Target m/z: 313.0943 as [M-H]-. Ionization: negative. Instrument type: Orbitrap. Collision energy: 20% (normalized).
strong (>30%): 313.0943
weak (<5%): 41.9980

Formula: C15H14N4O4
Precursor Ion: C15H13N4O4-
Fragments: 41.9980 CNO-
Smiles: O=C1CC2(CN1)CN(C(=O)c1ccc(-c3noc(=O)[nH]3)cc1)C2
